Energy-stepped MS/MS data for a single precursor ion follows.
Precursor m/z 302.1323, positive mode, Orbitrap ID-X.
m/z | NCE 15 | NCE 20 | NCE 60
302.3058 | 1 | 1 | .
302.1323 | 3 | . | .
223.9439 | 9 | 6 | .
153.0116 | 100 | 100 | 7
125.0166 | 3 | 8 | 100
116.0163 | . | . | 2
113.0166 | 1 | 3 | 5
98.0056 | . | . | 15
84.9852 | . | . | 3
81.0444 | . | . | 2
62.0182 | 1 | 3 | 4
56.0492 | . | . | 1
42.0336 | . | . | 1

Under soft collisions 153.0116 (C6H5N2OS+) leads; under hard collisions 125.0166 (C5H5N2S+) leads.
Precursor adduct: [M+H]+. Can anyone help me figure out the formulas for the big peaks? 153.0116 C6H5N2OS+, 125.0166 C5H5N2S+. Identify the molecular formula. C16H19N3OS. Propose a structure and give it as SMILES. S(CC(=O)Nc1ccc(C(C)CC)cc1)c1ncccn1.
